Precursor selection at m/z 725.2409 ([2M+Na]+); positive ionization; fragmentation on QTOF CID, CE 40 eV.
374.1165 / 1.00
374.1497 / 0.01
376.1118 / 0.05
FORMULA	C16H19ClFN5O
